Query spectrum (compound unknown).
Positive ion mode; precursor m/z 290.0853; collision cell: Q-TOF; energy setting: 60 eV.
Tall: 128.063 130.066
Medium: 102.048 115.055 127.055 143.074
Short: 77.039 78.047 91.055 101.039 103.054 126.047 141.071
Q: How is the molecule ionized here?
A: [M+H]+
Q: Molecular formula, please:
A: C15H15NO3S
Q: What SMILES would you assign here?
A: O=S(=O)(c1ccco1)N1Cc2ccccc2C2(CC2)C1
